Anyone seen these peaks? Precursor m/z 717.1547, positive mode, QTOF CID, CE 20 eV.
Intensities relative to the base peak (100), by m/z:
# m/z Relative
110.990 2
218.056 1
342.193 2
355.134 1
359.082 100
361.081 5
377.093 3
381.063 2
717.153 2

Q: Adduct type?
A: [2M+H]+
Q: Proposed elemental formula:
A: C16H14N4O4S
Q: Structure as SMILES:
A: CNC(=O)c1cccc(NC(=O)Cn2nc(-c3cccs3)oc2=O)c1
